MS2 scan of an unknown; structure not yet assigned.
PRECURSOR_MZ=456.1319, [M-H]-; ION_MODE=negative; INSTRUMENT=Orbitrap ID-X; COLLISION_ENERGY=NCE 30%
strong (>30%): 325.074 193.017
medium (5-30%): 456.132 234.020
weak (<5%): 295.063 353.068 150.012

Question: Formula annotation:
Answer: C23H24ClN3O5
Question: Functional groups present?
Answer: amide; alcohol; benzene ring; indole; pyrrolidine; aryl chloride
Question: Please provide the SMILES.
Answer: C1C(O)C(O)CN1C(=O)C(O)C(Cc1ccccc1)NC(=O)c1cc2cc(Cl)ccc2[nH]1
Question: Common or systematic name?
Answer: Ingliforib
